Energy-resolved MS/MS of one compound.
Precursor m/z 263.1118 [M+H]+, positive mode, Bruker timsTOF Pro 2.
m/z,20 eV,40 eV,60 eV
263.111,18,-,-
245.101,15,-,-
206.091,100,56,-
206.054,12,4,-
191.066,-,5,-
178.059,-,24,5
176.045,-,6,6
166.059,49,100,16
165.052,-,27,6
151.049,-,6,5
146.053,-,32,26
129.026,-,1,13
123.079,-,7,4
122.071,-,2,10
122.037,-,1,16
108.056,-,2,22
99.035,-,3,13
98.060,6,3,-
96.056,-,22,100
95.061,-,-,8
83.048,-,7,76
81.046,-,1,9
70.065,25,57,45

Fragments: 245.101 C10H12F3N4+, 206.054 C7H7F3N3O+, 178.059 C6H7F3N3+, 166.059 C5H7F3N3+, 129.026 C5H3F2N2+, 122.037 C5H4N3O+, 108.056 C5H6N3+, 96.056 C4H6N3+
Formula: C10H13F3N4O
Smiles: O=C(CNC1CC1)Nc1ccn(CC(F)(F)F)n1
